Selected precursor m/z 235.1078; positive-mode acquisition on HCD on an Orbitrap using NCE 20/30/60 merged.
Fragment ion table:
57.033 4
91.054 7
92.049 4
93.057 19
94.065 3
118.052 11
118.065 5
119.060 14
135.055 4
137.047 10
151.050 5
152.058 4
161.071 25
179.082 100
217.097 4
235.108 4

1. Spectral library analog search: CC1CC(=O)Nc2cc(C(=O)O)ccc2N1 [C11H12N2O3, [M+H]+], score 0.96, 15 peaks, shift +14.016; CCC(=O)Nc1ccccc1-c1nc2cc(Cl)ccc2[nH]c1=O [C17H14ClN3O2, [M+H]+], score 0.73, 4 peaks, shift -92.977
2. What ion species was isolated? [M+H]+
3. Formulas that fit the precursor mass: C12H14N2O3 (+0.3 ppm), C10H16F2N2S (+1.3 ppm), C7H15ClN6O (+4.0 ppm), C6H15N6O2P (+4.8 ppm); 5 CHNOPSFCl formulas within 5 ppm
4. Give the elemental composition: C12H14N2O3
5. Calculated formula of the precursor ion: C12H15N2O3+
6. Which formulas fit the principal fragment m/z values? 179.082 C9H11N2O2+; 161.071 C9H9N2O+; 93.057 C6H7N+
7. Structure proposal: CC1Nc2ccc(C(=O)O)cc2NC(=O)C1C
